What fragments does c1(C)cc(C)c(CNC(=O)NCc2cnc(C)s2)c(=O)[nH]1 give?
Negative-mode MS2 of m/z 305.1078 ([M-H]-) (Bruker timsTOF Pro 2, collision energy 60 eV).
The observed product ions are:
135.0693	1.00;
134.0603	0.84;
122.0614	0.56;
151.0869	0.24;
149.0717	0.12;
151.0907	0.05;
80.0511	0.04
CCS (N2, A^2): 174.0
